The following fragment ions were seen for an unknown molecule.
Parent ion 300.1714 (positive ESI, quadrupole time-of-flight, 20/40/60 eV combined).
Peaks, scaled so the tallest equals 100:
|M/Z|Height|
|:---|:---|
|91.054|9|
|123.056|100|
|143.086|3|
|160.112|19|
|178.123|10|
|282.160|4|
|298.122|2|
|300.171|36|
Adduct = [M+H]+
Formula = C17H21N3O2
Smiles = Cc1[nH]nc(C(=O)N2CCC(CO)(c3ccccc3)C2)c1C
